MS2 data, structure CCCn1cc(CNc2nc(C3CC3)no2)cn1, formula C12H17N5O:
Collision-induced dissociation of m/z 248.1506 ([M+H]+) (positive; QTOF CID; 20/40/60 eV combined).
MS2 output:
+++ (>30%): [81.045 [C4H5N2+], 123.093 [C7H11N2+]]
++ (5-30%): [124.052 [C5H6N3O+], 166.098, 248.151 [C12H18N5O+]]
+ (<5%): [109.040 [C5H5N2O+], 111.093 [C6H11N2+]]
CCS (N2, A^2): 163.4
